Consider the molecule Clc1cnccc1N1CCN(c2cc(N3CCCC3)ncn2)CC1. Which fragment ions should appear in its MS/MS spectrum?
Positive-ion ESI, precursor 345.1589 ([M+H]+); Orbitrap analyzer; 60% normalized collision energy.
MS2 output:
strong (>30%): 191.1290 217.1448
medium (5-30%): 121.0759 155.0369
weak (<5%): 70.0650 175.0978 189.1134 202.1212 215.1293
